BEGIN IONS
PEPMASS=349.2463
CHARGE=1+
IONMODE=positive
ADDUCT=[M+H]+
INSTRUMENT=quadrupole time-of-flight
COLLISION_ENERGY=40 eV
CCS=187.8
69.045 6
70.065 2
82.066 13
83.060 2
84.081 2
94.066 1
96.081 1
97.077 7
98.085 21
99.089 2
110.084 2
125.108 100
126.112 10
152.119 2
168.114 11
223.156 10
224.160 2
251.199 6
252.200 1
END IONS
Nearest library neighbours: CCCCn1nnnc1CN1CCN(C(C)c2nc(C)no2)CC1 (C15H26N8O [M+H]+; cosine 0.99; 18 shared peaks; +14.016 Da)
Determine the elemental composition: C16H28N8O
Ion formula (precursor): C16H29N8O+
Assign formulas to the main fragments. 251.199 C12H23N6+, 223.156 C11H19N4O+, 168.114 C8H14N3O+, 125.108 C7H13N2+, 98.085 C5H10N2+, 97.077 C5H9N2+, 82.066 C5H8N+, 69.045 C3H5N2+
Functional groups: tertiary amine; piperazine
Report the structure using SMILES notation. CCCCn1nnnc1CN1CCN(C(C)c2nc(CC)no2)CC1
Proposed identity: 1-[(1-butyl-1H-1,2,3,4-tetrazol-5-yl)methyl]-4-[1-(3-ethyl-1,2,4-oxadiazol-5-yl)ethyl]piperazine
